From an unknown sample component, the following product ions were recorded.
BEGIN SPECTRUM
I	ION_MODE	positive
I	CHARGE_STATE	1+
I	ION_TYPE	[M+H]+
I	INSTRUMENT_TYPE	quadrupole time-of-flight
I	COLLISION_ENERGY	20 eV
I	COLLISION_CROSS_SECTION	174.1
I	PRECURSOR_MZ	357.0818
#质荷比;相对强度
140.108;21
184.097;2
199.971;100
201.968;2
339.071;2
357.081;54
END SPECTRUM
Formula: C15H21BrN2O3
Smiles: CCn1cc(Br)cc1C(=O)N1CCCC(CCC(=O)O)C1
Name: 3-[1-(4-bromo-1-ethyl-1H-pyrrole-2-carbonyl)piperidin-3-yl]propanoic acid
